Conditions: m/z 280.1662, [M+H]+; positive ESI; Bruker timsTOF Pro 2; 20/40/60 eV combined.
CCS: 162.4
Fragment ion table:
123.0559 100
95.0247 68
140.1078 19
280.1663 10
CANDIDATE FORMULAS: C11H22FN3O4 (-1.8 ppm), C14H21N3O3 (+2.3 ppm), C8H22N7O2P (+6.0 ppm), C11H25N3O3S (-9.8 ppm); 11 CHNOPSFCl formulas within 10 ppm
FORMULA: C14H21N3O3
SMILES: CCn1cc(C(=O)N2CCCCC2CCC(=O)O)cn1
